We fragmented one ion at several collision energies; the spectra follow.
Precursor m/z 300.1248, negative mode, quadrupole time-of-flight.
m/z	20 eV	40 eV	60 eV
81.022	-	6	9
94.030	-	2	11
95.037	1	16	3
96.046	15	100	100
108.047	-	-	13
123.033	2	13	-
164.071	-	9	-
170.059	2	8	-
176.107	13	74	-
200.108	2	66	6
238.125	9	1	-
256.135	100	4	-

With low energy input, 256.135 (C16H18NO2-) is the prominent product ion; with high energy input, 96.046 (C5H6NO-) is.
Identify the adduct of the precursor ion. [M-H]-
Major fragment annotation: 256.135 C16H18NO2-, 176.107 C11H14NO-, 123.033 C6H5NO2-, 108.047 C6H6NO-, 96.046 C5H6NO-, 94.030 C5H4NO-
Chemical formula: C17H19NO4
2D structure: O=C(NCc1ccc(C(=O)O)o1)C(C)(C)Cc1ccccc1
